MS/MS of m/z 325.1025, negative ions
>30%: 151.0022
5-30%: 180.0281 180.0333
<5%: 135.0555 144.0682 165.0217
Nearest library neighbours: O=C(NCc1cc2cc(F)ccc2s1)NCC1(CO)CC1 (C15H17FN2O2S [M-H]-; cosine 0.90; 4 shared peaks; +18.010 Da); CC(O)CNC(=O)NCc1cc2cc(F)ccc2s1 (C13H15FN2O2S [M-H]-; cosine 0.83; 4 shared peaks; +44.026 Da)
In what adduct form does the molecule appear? [M-H]-
Identify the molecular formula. C15H19FN2O3S
For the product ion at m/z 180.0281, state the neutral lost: C6H11NO3
Structure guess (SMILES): COCCC(CO)NC(=O)NCc1cc2cc(F)ccc2s1
MS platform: Bruker timsTOF Pro 2
Which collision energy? 40 eV
CCS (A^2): 178.9
